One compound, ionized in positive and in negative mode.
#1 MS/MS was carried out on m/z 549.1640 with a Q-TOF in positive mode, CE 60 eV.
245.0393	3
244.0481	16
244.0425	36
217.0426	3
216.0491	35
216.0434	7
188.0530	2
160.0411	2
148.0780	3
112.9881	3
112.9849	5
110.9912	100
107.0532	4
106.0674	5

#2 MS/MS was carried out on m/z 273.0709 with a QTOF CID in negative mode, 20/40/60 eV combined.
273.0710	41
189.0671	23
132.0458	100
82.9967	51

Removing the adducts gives 274.0784 from 549.1640 as [2M+H]+; 274.0782 from 273.0709 as [M-H]-.
Based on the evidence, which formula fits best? C14H14N2O2S. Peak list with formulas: from the [M-H]- precursor, 189.0671 C10H9N2O2-, 132.0458 C8H6NO-, 82.9967 C4H3S-. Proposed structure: CNC(=O)Cc1ccc(NC(=O)c2cccs2)cc1.
